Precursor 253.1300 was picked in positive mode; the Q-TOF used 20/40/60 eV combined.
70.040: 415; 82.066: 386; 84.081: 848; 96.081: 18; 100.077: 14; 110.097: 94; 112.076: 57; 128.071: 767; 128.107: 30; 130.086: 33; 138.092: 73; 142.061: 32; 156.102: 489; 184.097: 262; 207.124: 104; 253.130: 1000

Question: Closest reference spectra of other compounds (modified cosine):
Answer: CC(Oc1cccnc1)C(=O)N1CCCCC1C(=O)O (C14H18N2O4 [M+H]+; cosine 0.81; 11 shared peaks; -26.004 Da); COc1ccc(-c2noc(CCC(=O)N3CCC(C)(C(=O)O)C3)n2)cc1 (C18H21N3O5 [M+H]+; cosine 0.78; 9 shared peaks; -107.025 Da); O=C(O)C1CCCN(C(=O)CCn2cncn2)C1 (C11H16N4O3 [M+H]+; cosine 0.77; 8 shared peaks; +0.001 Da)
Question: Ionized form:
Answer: [M+H]+
Question: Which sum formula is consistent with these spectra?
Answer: C11H16N4O3
Question: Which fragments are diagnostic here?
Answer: 84.081 = tetrahydropyridinium (piperidine type)
Question: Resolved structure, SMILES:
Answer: n1(C(C)C(=O)N2CCCCC2C(=O)O)cncn1
